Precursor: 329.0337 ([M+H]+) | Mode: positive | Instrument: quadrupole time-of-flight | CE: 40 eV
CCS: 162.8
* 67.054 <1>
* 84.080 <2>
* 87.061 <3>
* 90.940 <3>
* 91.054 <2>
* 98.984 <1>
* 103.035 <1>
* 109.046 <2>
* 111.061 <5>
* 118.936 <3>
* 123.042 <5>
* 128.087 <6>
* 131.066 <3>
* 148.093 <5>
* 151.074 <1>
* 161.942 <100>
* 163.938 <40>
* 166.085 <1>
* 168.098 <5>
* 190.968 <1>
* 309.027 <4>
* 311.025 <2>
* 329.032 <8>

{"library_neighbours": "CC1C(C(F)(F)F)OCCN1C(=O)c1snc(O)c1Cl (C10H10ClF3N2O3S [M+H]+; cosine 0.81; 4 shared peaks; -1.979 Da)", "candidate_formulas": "C11H12ClF3N2O2S (+1.3 ppm), C9H15Cl2N4O3P (+1.6 ppm), C12H13N2O5PS (-5.7 ppm), C8H16ClF2O7P (-7.9 ppm), C16H12Cl2F2O (+9.4 ppm); 109 CHNOPSFCl formulas within 10 ppm", "formula": "C11H12ClF3N2O2S", "fragments": "168.098 C7H13F3N+, 161.942 C4HClNO2S+, 148.093 C7H12F2N+, 128.087 C7H11FN+, 111.061 C7H8F+", "groups": "amide, piperidine, trifluoromethyl, aryl chloride", "smiles": "O=C(c1snc(O)c1Cl)N1CCCC(CC(F)(F)F)C1"}
